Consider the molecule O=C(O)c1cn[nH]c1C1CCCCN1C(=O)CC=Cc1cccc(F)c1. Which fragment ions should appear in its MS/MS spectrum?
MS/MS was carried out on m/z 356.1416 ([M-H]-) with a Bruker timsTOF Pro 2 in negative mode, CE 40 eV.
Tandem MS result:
67.030 8 C3H3N2-
135.062 4 C9H8F-
148.088 3 C8H10N3-
150.103 100 C8H12N3-
161.041 6 C10H6FO-
194.093 90 C9H12N3O2-
